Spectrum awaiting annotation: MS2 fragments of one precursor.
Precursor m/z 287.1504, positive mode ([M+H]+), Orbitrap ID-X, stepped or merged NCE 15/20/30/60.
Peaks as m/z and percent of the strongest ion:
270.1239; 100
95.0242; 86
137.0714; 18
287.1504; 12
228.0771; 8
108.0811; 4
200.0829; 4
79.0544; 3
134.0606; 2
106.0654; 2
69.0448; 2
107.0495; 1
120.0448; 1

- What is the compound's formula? C15H18N4O2
- Please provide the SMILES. Cc1ccc(C(N)=O)cc1NC(=O)c1cnn(C(C)C)c1
